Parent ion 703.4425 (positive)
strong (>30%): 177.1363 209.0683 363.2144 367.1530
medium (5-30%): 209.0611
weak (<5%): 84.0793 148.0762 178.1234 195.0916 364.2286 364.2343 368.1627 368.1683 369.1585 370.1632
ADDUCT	[2M+Na]+
FORMULA	C20H28N4O
GROUPS	tertiary amine; urea; benzene ring; indole; pyrrolidine
SMILES	CCN1CCC2CCC(C1)N2C(=O)NCCc1ccc2[nH]ccc2c1
INSTRUMENT	Bruker timsTOF Pro 2
COLLISION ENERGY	60 eV
CCS	259.7
